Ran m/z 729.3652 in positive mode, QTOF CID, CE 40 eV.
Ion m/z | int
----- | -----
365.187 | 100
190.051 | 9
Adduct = [2M+H]+
Formula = C22H24N2O3
Rdbe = 12
Smiles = Cc1cc(C)cc(C2CCN(C(=O)c3ccc(N4CCOC4=O)cc3)C2)c1
